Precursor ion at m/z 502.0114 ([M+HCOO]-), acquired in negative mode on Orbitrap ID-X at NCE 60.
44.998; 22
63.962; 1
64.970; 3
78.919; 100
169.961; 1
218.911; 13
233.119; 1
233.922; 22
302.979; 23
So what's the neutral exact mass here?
457.0129
Which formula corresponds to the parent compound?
C17H20BrN3O3S2
Structure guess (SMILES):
CC(NC(=O)N1CCN(S(=O)(=O)c2cccc(Br)c2)CC1)c1cccs1
